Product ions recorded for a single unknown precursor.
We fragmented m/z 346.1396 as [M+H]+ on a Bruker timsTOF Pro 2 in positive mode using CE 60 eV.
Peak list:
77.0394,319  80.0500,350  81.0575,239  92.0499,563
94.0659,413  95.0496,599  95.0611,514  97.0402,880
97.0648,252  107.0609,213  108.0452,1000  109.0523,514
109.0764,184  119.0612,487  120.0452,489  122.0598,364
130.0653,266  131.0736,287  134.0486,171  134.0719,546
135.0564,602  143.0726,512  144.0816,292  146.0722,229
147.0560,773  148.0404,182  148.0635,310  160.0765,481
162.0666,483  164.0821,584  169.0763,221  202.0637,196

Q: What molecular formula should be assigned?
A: C17H19N3O5
Q: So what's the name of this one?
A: 2,2-dimethyl-1-({4-[(5-methyl-1,2,4-oxadiazol-3-yl)methoxy]phenyl}carbamoyl)cyclopropane-1-carboxylic acid
Q: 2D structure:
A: Cc1nc(COc2ccc(NC(=O)C3(C(=O)O)CC3(C)C)cc2)no1
